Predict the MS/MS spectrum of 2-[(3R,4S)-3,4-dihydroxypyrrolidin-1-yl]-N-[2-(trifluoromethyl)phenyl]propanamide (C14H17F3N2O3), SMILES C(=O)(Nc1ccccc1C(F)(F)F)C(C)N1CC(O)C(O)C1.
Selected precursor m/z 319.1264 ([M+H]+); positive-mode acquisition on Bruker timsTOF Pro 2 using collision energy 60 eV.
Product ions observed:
mz = np.array([130.0868,127.0361,112.0762,94.0652,86.0600,84.0808,68.0498])
relInt = np.array([100,2,26,23,5,2,4])
assignment = ["C6H12NO2+","","C6H10NO+","C6H8N+","C4H8NO+","C5H10N+","C4H6N+"]
